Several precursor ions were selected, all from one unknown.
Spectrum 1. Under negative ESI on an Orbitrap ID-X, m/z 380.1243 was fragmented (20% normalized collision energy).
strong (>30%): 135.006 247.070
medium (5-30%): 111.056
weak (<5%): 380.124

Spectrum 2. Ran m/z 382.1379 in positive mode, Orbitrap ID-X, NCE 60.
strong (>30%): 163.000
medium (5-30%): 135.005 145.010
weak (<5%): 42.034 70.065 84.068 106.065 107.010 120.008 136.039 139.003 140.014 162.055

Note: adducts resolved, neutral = 381.1316 from 380.1243 as [M-H]-; 381.1306 from 382.1379 as [M+H]+.
formula	C18H18F3N3O3
fragments	from the [M-H]- precursor, 247.070 C10H10F3N2O2-; 135.006 C5H2F3O-; 111.056 C5H7N2O-
smiles	Cc1ccc(NC(=O)N2CCN(C(=O)c3ccoc3C(F)(F)F)CC2)cc1
